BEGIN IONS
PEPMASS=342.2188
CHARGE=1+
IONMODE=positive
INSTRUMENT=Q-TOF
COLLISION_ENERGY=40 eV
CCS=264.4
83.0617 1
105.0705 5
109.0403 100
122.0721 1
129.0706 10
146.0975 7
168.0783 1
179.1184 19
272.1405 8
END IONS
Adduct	[M+H]+
Formula	C20H27N3O2
Rdbe	9
Smiles	CCC(CC)n1ncc(C(=O)N2CC(O)CC2c2ccccc2)c1C
